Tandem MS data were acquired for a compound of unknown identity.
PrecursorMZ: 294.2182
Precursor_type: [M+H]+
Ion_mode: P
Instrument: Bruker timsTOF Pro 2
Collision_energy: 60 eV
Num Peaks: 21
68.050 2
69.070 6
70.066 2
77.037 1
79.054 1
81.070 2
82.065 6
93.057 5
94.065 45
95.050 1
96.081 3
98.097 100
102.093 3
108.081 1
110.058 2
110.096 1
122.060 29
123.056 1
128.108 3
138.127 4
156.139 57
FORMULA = C16H27N3O2
SMILES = Cc1ccc(O)c(CNCC2CCN(CC(C)O)CC2)n1
